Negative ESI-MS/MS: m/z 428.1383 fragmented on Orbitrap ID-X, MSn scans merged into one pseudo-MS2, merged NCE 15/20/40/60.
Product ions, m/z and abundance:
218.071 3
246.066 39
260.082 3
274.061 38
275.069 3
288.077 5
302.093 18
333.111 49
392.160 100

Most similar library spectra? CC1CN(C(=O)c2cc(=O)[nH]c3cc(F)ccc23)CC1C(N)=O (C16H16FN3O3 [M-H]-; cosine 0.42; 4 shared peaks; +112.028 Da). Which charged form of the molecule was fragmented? [M+Cl]-. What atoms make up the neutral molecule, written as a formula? C22H23N3O4. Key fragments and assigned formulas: 392.160 C22H22N3O4-; 302.093 C18H12N3O2-. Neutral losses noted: ClH (hydrogen chloride) to 392.160. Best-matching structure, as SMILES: C#Cc1cccc(Nc2ncnc3cc(OCCOC)c(OCCOC)cc23)c1. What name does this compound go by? Erlotinib.
